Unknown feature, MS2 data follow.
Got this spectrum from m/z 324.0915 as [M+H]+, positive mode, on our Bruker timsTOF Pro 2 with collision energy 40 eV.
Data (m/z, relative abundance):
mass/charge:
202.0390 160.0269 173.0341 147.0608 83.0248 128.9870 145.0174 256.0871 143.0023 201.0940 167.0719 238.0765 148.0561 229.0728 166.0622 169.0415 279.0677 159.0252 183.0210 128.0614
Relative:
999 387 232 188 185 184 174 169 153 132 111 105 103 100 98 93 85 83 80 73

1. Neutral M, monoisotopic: 323.0837
2. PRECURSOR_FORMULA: C15H16ClFN3O2+
3. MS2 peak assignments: 256.0871 C14H11FN3O+, 238.0765 C14H9FN3+, 173.0341 C9H5N2O2+, 160.0269 C5H7ClN3O+, 147.0608 C10H8F+
4. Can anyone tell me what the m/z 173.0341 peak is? C9H5N2O2+
5. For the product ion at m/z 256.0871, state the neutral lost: CH5ClO
6. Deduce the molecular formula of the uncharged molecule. C15H15ClFN3O2
7. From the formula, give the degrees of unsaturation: 9
8. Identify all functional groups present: alcohol, methoxy, benzene ring, pyrrolidine, pyrimidine, aryl fluoride, aryl chloride
9. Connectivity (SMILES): c1(N2CC(O)CC2c2ccc(F)cc2)nc(OC)ncc1Cl
